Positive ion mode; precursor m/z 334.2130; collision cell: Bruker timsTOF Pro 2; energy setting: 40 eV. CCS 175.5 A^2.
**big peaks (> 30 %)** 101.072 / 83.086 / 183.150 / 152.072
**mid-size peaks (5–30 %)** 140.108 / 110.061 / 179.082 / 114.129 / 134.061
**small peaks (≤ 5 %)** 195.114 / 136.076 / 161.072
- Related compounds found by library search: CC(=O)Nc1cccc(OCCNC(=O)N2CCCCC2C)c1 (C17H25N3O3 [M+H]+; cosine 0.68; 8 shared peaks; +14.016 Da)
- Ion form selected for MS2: [M+H]+
- Mass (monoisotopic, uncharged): 333.2052
- Candidate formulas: C18H27N3O3 (+1.4 ppm), C13H28ClN7O (+4.0 ppm), C13H27F4N3O2 (+5.4 ppm), C18H27F4N (-6.7 ppm); 17 CHNOPSFCl formulas within 10 ppm
- Give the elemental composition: C18H27N3O3
- What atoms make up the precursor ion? C18H28N3O3+
- Which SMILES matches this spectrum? CC(=O)Nc1cccc(OCCNC(=O)N(C)C2CCCCC2)c1
